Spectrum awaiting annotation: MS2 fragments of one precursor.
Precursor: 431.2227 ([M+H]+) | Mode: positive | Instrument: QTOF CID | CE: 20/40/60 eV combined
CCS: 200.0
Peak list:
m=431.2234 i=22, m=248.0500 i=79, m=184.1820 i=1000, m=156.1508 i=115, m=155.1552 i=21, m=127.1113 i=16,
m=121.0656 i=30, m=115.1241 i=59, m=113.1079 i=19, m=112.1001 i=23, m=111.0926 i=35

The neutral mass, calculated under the [M+H]+ assumption, is 431.2227 - 1.0073 = 430.2154 Da.
Accurate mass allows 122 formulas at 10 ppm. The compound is C21H30N6O2S (+0.8 ppm, 10 rings plus double bonds).
Assigned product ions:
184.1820 C10H22N3+, loss of C11H9N3O2S
156.1508 C8H18N3+, loss of C13H13N3O2S
115.1241 C6H15N2+, loss of C15H16N4O2S
111.0926 C6H11N2+, loss of C15H20N4O2S
Result: 3-(4-ethylpiperazin-1-yl)-N-{5-[(3-methoxyphenyl)methyl]-1,3,4-thiadiazol-2-yl}pyrrolidine-1-carboxamide | C21H30N6O2S | CCN1CCN(C2CCN(C(=O)Nc3nnc(Cc4cccc(OC)c4)s3)C2)CC1
